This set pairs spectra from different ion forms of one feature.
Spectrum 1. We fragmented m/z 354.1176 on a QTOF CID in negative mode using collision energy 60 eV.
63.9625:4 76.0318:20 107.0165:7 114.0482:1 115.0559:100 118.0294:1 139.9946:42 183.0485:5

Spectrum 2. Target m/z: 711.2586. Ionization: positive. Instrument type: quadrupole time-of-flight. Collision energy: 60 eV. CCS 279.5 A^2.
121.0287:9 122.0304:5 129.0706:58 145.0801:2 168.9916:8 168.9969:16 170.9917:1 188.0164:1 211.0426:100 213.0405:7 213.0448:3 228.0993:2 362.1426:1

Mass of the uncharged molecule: 355.1249 from 354.1176 as [M-H]-; 355.1257 from 711.2586 as [2M+H]+.
- Best-fit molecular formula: C20H21NO3S
- Main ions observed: from the [M-H]- precursor, 183.0485 C9H11O2S-; 139.9946 C6H4O2S-; 115.0559 C9H7-; 107.0165 C3H7O2S-; 76.0318 C6H4-
- Structure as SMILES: CC(C)S(=O)(=O)c1ccc(C(=O)NC2C3Cc4ccccc4C32)cc1
